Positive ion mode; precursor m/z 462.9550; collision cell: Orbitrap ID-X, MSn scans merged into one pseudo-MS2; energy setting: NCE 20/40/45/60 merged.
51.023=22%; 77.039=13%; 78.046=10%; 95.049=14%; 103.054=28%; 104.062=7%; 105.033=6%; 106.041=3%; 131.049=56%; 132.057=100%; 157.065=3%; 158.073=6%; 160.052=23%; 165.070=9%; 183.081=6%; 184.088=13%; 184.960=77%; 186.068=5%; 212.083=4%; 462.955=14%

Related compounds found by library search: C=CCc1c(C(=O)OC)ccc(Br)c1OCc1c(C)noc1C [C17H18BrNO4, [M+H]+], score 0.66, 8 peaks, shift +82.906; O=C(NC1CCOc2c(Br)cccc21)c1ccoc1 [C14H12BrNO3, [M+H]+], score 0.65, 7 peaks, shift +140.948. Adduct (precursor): [M+H]+. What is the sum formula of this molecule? C20H16Br2O3. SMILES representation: O=C1C(=Cc2ccc(O)c(Br)c2)CCCC1=Cc1ccc(O)c(Br)c1. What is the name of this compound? Histone Acetyltransferase Inhibitor II.
